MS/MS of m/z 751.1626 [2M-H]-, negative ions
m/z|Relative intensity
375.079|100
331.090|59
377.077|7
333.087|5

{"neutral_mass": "376.0860", "formula": "C15H21ClN2O5S", "instrument": "Bruker timsTOF Pro 2", "collision_energy": "20/40/60 eV combined", "ccs": "258.3"}
